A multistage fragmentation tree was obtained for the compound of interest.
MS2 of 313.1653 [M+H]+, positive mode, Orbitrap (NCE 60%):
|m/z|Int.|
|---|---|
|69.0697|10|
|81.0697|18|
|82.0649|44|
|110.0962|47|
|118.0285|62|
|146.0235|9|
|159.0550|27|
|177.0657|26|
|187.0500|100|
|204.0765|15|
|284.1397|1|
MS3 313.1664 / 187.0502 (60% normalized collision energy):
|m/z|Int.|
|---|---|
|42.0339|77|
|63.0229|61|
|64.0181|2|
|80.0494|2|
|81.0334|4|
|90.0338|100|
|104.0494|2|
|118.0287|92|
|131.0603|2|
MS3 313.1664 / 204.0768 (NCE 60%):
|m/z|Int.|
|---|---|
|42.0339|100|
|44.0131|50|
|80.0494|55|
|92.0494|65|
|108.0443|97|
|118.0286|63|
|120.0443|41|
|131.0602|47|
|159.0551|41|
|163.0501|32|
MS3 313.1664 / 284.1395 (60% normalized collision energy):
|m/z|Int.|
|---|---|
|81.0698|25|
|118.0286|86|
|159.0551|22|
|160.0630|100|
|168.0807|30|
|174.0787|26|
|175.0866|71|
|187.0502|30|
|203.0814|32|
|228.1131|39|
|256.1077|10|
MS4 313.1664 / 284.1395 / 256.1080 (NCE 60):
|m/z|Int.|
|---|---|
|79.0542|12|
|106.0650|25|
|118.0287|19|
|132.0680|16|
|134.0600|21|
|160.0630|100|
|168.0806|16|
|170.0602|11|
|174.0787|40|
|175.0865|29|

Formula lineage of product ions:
C17H21N4O2+, minus C7H14N2 gives C10H7N2O2+
C17H21N4O2+, minus C7H11N gives C10H10N3O2+
C17H21N4O2+, minus CH3N gives C16H18N3O2+, minus C2H4 gives C14H14N3O2+
Top-ranked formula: C17H20N4O2
SMILES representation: c1(C)nc2cc(C(=O)NC3CCNC34CCC4)ccc2c(=O)[nH]1
